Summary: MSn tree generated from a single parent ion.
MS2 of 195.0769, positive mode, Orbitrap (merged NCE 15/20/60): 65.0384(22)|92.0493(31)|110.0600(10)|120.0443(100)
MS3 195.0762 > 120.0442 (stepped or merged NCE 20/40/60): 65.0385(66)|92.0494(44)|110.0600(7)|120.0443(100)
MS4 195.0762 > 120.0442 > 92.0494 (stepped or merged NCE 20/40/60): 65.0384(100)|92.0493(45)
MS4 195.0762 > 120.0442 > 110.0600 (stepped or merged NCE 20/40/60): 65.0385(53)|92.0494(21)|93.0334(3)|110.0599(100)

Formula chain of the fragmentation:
C9H11N2O3+ -(C2H5NO2)-> C7H6NO+ -(CO)-> C6H6N+
Q: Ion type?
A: [M+H]+
Q: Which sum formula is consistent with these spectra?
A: C9H10N2O3
Q: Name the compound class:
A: Benzenoids > Benzene and substituted derivatives > Benzoic acids and derivatives
Q: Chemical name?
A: 4-Aminohippuric acid
Q: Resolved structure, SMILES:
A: C(=O)(O)CNC(=O)c1ccc(N)cc1
